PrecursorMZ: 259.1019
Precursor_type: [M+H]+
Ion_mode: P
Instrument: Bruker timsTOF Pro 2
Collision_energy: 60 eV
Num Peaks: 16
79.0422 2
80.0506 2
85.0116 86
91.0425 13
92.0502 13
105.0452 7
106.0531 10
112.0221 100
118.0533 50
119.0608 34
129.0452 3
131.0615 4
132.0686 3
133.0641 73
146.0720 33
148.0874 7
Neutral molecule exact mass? 258.0939
What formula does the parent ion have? C13H15N4S+
Product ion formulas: 146.0720 C8H8N3+, 133.0641 C7H7N3+, 119.0608 C7H7N2+, 118.0533 C7H6N2+, 112.0221 C5H6NS+
Identify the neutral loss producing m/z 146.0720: C5H7NS
Which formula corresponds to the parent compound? C13H14N4S
Proposed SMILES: Cc1ncsc1CN(C)c1nc2ccccc2[nH]1
